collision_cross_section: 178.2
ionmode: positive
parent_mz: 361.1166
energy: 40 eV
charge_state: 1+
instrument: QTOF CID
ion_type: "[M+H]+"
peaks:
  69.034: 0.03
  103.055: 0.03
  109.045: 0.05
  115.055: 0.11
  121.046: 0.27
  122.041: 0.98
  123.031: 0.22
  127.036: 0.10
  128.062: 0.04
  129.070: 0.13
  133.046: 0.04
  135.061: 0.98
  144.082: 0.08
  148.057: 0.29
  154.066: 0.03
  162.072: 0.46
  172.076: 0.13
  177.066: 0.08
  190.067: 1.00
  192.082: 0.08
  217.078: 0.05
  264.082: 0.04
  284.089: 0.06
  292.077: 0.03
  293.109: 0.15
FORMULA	C19H15F3N2O2
SMILES	c1(C(F)(F)C(=O)NCCc2coc(-c3ccc(F)cc3)n2)ccccc1
NAME	2,2-difluoro-N-{2-[2-(4-fluorophenyl)-1,3-oxazol-4-yl]ethyl}-2-phenylacetamide
